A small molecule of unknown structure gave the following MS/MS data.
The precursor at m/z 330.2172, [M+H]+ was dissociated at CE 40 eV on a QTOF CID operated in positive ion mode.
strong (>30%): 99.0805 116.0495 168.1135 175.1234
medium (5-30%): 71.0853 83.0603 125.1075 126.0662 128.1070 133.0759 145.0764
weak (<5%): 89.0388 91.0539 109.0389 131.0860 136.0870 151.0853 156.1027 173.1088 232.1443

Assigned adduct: [M+H]+. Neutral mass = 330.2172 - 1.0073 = 329.2099 Da.
Tolerance 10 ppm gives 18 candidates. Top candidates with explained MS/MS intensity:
C19H27N3O2 -1.2 ppm, 99%
C12H27N9S -3.3 ppm, 32%
C12H24FN9O +3.5 ppm, 70%
C16H28FN3O3 -4.7 ppm, 53%
C15H23N9 +6.9 ppm, 60%
Flag: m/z 156.1027 has no C12H24FN9O-derived formula; C19H27N3O2 gives C8H14NO2+.
Taking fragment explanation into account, C19H27N3O2 ranks highest (-1.2 ppm; RDBE 8).
Working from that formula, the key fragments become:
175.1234 C11H15N2+, loss of C8H13NO2
133.0759 C8H9N2+, loss of C11H19NO2
116.0495 C8H6N+, loss of C11H22N2O2
99.0805 C6H11O+, loss of C13H17N3O
83.0603 C4H7N2+, loss of C15H21NO2
Matched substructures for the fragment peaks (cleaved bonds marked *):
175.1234 *N(Cc1ccc(C#N)cc1)C(C)C
133.0759 *N(*)Cc1ccc(C#N)cc1
116.0495 *Cc1ccc(C#N)cc1
99.0805 *C(=O)CC(C)(C)C
Annotation: CC(C)N(Cc1ccc(C#N)cc1)C(=O)CNC(=O)CC(C)(C)C, C19H27N3O2
